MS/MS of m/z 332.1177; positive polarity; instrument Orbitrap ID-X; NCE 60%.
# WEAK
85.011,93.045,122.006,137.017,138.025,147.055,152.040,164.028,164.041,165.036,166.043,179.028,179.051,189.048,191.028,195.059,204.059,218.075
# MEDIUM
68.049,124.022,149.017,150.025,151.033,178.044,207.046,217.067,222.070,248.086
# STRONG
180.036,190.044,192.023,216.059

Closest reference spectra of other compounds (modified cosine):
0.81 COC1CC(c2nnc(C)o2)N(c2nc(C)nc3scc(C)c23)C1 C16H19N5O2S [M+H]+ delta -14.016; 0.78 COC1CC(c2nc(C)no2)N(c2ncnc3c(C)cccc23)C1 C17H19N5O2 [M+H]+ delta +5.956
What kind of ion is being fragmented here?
[M+H]+
Exact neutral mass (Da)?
331.1103
Give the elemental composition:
C15H17N5O2S
Exercise: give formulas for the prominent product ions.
222.070 C10H12N3OS+, 216.059 C11H10N3S+, 190.044 C9H8N3S+, 178.044 C8H8N3S+, 151.033 C7H7N2S+, 150.025 C7H6N2S+, 149.017 C7H5N2S+, 68.049 C4H6N+
Putative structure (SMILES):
COC1CC(c2nnc(C)o2)N(c2ncnc3sc(C)cc23)C1
